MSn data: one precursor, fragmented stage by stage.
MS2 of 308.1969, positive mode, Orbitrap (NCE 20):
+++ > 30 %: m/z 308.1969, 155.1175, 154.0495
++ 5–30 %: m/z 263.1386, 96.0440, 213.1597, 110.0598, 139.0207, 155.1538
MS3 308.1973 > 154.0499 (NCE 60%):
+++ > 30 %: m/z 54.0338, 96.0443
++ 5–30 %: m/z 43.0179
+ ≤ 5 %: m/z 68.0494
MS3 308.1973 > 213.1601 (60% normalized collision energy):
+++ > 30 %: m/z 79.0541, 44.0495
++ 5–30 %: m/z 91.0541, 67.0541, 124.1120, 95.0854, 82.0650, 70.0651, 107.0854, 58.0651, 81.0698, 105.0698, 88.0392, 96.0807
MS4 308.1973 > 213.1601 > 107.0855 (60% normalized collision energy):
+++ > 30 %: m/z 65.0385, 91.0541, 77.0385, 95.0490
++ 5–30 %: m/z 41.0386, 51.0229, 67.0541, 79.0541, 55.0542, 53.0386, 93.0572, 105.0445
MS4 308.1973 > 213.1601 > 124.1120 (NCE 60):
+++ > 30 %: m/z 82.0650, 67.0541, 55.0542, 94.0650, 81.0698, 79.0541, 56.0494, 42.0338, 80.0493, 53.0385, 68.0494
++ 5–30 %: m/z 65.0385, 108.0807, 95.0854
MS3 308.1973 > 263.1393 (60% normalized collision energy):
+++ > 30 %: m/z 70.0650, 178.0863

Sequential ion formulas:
C16H26N3O3+ -(C9H18N2)-> C7H8NO3+
C16H26N3O3+ -(C5H5NO)-> C11H21N2O2+ -(C3H10N2O2)-> C8H11+
C16H26N3O3+ -(C5H5NO)-> C11H21N2O2+ -(C3H7NO2)-> C8H14N+
C16H26N3O3+ -(C2H7N)-> C14H19N2O3+
- How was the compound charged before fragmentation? [M+H]+
- What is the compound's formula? C16H25N3O3
- Output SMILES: Cc1cnc(COCC(=O)N2CCC3(CCCN3C)CC2)o1
